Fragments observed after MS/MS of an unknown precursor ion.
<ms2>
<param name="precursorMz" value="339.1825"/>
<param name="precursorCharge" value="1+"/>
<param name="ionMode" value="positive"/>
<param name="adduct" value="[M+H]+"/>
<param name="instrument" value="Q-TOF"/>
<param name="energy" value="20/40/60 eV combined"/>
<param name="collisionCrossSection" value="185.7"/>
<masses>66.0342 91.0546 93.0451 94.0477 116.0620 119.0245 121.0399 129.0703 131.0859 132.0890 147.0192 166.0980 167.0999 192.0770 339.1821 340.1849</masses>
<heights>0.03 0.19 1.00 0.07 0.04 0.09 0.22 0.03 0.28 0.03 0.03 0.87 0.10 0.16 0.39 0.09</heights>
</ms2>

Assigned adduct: [M+H]+. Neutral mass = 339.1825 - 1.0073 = 338.1752 Da.
Against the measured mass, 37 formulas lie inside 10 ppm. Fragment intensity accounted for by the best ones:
C16H23FN4O3 -0.6 ppm, 91%
C19H22N4O2 +2.8 ppm, 91%
C16H26N4O2S -7.2 ppm, 91%
C12H19FN10O +7.4 ppm, 85%
Coverage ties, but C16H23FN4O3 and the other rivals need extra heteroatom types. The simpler C19H22N4O2 is right (+2.8 ppm; RDBE 11).
Interpreting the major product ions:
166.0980 C8H12N3O+, loss of C11H11NO
131.0859 C10H11+, loss of C9H12N4O2
121.0399 C6H5N2O+, loss of C13H18N2O
93.0451 C5H5N2+, loss of C14H18N2O2
91.0546 C7H7+, loss of C12H16N4O2; benzyl/tropylium
Cleavage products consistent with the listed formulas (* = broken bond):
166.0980 *Nc1ccnc(C(=O)N(C)C)c1
131.0859 *C(c1ccccc1)C1CC1
93.0451 *Nc1ccnc(*)c1
91.0546 *C(*)c1ccccc1
The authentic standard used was 4-({[cyclopropyl(phenyl)methyl]carbamoyl}amino)-N,N-dimethylpyridine-2-carboxamide, C19H22N4O2, SMILES CN(C)C(=O)c1cc(NC(=O)NC(c2ccccc2)C2CC2)ccn1.
